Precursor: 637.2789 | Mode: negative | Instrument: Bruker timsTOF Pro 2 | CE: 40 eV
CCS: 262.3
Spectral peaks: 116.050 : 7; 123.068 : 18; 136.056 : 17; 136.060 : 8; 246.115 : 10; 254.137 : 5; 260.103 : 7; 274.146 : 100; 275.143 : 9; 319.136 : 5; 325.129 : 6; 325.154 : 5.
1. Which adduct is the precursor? [2M-H]-
2. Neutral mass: 319.1445
3. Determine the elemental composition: C15H18FN5O2
4. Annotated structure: Cn1cnnc1N1CCN(C(C(=O)O)c2ccccc2F)CC1
